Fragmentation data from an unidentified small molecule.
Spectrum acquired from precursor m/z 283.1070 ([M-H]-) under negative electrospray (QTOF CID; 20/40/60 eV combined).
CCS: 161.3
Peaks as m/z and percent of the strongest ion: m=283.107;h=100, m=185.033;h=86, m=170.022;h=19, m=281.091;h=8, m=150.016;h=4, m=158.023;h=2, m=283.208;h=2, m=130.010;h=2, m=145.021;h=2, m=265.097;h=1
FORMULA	C14H15F3N2O
SMILES	N#Cc1ccc(NC2CCCCC2O)cc1C(F)(F)F
NAME	4-[(2-hydroxycyclohexyl)amino]-2-(trifluoromethyl)benzonitrile
